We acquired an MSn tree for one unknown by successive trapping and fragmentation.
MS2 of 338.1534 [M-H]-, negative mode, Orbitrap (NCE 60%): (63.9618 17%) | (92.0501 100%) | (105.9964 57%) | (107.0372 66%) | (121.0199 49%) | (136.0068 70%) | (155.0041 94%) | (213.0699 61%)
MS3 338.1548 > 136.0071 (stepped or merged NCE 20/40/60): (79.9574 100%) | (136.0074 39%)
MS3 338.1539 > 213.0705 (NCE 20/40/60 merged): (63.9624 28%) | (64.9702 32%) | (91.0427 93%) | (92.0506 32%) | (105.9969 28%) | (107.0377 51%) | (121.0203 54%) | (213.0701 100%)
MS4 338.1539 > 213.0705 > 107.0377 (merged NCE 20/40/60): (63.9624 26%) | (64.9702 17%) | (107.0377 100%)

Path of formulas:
C16H24N3O3S- -(C7H11NO)-> C9H13N2O2S- -(C3H8NOS)-> C6H5NO-
1. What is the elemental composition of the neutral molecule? C16H25N3O3S
2. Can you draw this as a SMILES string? CC(C)NS(=O)(=O)c1ccc(NC(=O)NC2CCCCC2)cc1
3. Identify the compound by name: 4-{[(cyclohexylamino)carbonyl]amino}-N-isopropylbenzenesulfonamide
